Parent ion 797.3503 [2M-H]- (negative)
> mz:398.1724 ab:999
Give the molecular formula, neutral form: C21H25N3O5. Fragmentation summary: 398.1724 C21H24N3O5-. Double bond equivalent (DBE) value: 11. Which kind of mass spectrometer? Bruker timsTOF Pro 2. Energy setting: 20 eV. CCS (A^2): 278.3.
